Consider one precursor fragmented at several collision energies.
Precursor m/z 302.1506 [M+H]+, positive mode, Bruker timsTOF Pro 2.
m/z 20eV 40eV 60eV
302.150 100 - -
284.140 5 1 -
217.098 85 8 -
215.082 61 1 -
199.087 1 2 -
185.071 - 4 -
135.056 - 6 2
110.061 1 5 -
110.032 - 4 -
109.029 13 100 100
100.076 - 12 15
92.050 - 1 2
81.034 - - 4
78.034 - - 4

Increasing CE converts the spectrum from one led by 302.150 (C16H20N3O3+) to one led by 109.029 (C6H5O2+).
Question: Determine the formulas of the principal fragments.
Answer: 217.098 C12H13N2O2+; 215.082 C12H11N2O2+; 109.029 C6H5O2+; 100.076 C5H10NO+
Question: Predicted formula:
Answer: C16H19N3O3
Question: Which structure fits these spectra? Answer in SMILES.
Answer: c1(C)ccoc1C(=O)Nc1ccc(CN2CCOCC2)cn1
